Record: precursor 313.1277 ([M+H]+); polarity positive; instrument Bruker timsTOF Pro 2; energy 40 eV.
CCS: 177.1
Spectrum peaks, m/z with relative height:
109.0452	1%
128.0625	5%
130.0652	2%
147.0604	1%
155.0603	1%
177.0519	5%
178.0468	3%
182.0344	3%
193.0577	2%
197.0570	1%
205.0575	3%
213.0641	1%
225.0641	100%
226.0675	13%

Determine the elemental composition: C14H15F3N4O. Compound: 3-ethyl-1-({4-[3-(trifluoromethyl)-1H-pyrazol-1-yl]phenyl}methyl)urea. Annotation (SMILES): C(C)NC(=O)NCc1ccc(-n2ccc(C(F)(F)F)n2)cc1.
